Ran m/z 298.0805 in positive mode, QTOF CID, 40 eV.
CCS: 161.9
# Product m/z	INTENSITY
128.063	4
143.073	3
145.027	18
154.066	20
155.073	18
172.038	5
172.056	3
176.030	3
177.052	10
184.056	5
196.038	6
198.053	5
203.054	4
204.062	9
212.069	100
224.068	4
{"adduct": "[M+H]+", "formula": "C13H10F3N3O2", "smiles": "O=C(O)c1nnn(-c2cccc(C(F)(F)F)c2)c1C1CC1"}
